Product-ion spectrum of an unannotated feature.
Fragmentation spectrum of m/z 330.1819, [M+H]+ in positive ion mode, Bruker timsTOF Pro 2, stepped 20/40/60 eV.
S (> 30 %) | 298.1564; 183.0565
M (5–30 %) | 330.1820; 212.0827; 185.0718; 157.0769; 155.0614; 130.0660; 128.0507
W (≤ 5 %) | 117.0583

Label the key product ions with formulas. 298.1564 C17H20N3O2+; 185.0718 C11H9N2O+; 183.0565 C11H7N2O+. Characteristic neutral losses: CH4O (methanol) to 298.1564. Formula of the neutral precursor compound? C18H23N3O3. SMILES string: CCOC1(C)CN(C(=O)c2cnn(-c3ccccc3)c2COC)C1. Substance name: 4-(3-ethoxy-3-methylazetidine-1-carbonyl)-5-(methoxymethyl)-1-phenyl-1H-pyrazole.
